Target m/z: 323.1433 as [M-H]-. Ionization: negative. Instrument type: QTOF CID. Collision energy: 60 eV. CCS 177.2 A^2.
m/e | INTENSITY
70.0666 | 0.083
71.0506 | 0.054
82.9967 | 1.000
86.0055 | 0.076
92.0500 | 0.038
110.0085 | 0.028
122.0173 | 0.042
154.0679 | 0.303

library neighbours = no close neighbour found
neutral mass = 324.1508
candidate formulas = C16H24N2O3S (-0.6 ppm), C13H22F6O2 (-5.6 ppm), C19H20N2O3 (+9.8 ppm); 41 CHNOPSFCl formulas within 10 ppm
formula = C16H24N2O3S
smiles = CC(C)(CO)C(NC(=O)NC1CC2CCC1O2)c1cccs1
